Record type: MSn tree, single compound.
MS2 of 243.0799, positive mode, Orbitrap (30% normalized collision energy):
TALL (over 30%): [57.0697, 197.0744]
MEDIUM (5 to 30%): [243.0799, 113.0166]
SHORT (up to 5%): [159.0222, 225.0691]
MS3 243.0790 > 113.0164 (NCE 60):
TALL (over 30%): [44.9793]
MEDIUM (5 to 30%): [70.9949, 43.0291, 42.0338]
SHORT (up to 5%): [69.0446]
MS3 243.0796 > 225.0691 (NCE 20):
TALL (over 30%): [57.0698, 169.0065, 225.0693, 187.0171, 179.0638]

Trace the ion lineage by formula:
C10H15N2O3S+ -(C6H10O3)-> C4H5N2S+
C10H15N2O3S+ -(H2O)-> C10H13N2O2S+
1. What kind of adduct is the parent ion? [M+H]+
2. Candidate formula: C10H14N2O3S
3. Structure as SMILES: CC(C)(C)C(=O)Nc1nc(CC(=O)O)cs1
